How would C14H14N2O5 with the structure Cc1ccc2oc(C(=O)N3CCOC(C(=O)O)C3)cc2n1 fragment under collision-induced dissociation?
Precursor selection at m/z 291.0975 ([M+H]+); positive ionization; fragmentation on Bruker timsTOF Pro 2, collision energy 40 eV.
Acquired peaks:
>30%	134.0610 / 160.0403 / 162.0569 / 263.1035
5-30%	133.0532 / 159.0562 / 235.1084 / 291.0981
Collision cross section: 166.2
